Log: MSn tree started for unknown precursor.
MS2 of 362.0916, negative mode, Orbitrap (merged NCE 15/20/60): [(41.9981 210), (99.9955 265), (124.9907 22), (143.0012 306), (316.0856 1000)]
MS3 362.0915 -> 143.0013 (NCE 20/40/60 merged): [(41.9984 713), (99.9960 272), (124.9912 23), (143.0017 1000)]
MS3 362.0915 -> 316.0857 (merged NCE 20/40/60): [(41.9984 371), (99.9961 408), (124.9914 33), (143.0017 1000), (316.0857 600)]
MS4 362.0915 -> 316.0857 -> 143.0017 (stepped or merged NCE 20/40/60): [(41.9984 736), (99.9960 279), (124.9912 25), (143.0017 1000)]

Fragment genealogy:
C17H17ClN3O4- -(C12H13NO3)-> C5H4ClN2O-
C17H17ClN3O4- -(CH2O2)-> C16H15ClN3O2- -(C11H11NO)-> C5H4ClN2O-
- Fragmented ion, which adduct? [M+HCOO]-
- Give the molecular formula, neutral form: C16H16ClN3O2
- Compound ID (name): rac-4-chloro-N-[(2R,3S)-6-oxo-2-phenylpiperidin-3-yl]-1H-pyrrole-2-carboxamide
- Write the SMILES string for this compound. O=C1CCC(NC(=O)c2cc(Cl)c[nH]2)C(c2ccccc2)N1
